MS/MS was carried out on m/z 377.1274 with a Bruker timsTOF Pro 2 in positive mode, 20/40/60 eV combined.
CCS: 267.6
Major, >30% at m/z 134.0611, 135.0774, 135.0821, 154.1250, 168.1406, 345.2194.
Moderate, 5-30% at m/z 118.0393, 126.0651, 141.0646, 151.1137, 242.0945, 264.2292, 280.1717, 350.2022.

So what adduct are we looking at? [M+H]+. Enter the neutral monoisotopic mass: 376.1205. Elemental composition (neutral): C17H20N4O4S. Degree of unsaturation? 10. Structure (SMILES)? C1COCC(c2ncon2)N1C(=O)CNC(=O)c1cc2c(s1)CCCC2. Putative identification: N-{2-[3-(1,2,4-oxadiazol-3-yl)morpholin-4-yl]-2-oxoethyl}-4,5,6,7-tetrahydro-1-benzothiophene-2-carboxamide.
